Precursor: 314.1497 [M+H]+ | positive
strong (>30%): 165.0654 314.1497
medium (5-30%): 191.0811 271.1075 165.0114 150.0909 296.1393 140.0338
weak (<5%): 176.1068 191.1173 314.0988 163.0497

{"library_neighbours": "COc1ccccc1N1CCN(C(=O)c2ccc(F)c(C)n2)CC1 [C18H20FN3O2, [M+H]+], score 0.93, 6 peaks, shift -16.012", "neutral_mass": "313.1426", "formula": "C17H19N3O3", "smiles": "COc1cccc(N2CCN(C(=O)c3cccc(=O)[nH]3)CC2)c1", "instrument": "Orbitrap ID-X", "collision_energy": "NCE 20"}
